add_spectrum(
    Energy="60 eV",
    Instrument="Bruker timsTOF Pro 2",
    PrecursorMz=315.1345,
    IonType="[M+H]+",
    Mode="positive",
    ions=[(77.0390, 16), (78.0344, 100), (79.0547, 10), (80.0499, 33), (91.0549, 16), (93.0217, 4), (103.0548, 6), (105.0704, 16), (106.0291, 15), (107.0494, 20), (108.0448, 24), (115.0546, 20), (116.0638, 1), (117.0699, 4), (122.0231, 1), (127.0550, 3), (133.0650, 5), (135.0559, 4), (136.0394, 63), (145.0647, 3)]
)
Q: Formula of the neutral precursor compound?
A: C17H18N2O4
Q: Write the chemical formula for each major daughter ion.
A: 136.0394 C7H6NO2+; 80.0499 C5H6N+; 78.0344 C5H4N+
Q: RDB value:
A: 10
Q: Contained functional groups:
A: amide; alcohol; methoxy; benzene ring; pyridine
Q: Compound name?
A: N-[3-(hydroxymethyl)-3,4-dihydro-2H-1-benzopyran-3-yl]-2-methoxypyridine-3-carboxamide
Q: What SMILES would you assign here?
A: COc1ncccc1C(=O)NC1(CO)COc2ccccc2C1
